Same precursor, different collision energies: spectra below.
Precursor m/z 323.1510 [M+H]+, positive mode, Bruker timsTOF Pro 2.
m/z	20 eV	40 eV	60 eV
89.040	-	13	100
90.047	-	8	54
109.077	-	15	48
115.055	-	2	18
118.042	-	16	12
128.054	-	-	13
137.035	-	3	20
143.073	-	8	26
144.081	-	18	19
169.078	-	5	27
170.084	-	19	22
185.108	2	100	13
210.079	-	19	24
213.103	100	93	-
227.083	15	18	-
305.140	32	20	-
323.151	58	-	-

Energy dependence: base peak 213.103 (C13H13N2O+) at low CE -> 89.040 (C7H5+) at high CE.
- Composition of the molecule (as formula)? C18H18N4O2
- Identify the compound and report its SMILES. Cc1cc(C)n(Cc2cccc(C(=O)Nc3cnccc3O)c2)n1
